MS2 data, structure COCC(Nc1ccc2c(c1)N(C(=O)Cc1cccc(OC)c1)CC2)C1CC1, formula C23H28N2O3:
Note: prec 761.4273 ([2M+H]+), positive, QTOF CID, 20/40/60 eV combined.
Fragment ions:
**Tall [>30%]** 283.1446 381.2180
**Medium [5-30%]** 135.0920 295.1445 349.1910
**Short [<5%]** 67.0544 99.0806 147.0927 201.1392 307.1434
